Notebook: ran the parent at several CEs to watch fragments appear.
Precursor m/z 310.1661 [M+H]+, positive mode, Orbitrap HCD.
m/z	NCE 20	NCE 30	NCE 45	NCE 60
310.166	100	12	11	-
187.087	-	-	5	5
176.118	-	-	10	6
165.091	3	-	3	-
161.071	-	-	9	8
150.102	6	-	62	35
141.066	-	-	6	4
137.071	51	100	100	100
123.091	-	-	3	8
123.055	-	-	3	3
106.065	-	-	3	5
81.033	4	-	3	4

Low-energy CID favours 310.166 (C17H20N5O+), whereas high-energy CID favours 137.071 (C7H9N2O+).
Fragmentation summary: 137.071 C7H9N2O+. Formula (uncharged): C17H19N5O. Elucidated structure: Cc1nn(C)c(C)c1C(=O)N1CC(n2cnc3ccccc32)C1.
